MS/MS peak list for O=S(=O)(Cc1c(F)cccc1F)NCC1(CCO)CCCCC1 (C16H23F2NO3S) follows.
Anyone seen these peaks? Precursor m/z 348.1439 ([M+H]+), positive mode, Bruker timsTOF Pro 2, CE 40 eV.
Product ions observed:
m/z | 相対強度 | 帰属
--- | --- | ---
81.071 | 4 | C6H9+
127.036 | 100 | C7H5F2+
138.128 | 7 | C9H16N+
140.144 | 6 | C9H18N+
266.172 | 2 | 
CCS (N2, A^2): 173.2
